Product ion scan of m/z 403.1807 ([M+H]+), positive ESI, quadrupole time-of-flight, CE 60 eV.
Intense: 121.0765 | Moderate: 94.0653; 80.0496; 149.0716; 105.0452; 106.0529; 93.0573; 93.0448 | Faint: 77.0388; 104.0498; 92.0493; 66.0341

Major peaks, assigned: 149.0716 C8H9N2O+, 121.0765 C7H9N2+, 106.0529 C6H6N2+, 105.0452 C6H5N2+, 80.0496 C5H6N+. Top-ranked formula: C20H26N4O3S. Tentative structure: Cc1ccc(C)c(S(=O)(=O)N2CCN(C(=O)c3cnn(C)c3C3CC3)CC2)c1.
